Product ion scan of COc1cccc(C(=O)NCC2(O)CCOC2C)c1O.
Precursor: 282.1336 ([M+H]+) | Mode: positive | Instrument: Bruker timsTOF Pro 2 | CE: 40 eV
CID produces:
>30%	151.0394
5-30%	97.0651 / 136.0156 / 108.0211 / 77.0387
<5%	93.0337 / 123.0444
Collision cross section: 161.6
